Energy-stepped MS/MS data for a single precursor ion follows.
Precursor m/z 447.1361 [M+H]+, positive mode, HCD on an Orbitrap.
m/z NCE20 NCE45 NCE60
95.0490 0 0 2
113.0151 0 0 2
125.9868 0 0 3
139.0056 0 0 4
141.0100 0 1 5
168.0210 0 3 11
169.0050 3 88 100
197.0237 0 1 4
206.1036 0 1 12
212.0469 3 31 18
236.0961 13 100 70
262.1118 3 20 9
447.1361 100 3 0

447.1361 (C20H24ClN6O2S+) dominates at low energy and 169.0050 (C8H6ClO2+) at high energy.
Exercise: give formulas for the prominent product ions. 262.1118 C12H16N5S+, 236.0961 C10H14N5S+, 212.0469 C10H11ClNO2+, 169.0050 C8H6ClO2+, 168.0210 C8H7ClNO+
Best-fit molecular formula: C20H23ClN6O2S
Give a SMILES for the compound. COc1ccc(Cl)cc1C(=O)NCCn1ncc2c(N3CCCC3)nc(SC)nc21
